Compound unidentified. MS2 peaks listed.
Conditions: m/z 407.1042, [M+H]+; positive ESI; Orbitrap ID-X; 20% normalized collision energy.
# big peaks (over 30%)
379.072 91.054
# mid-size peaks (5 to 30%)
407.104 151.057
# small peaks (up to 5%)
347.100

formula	C20H17F3N2O2S
groups	benzene ring, pyrimidine, trifluoromethyl
smiles	CC[S+]([O-])c1nc(-c2cccc(OCc3ccccc3)c2)cc(C(F)(F)F)n1
name	BETP
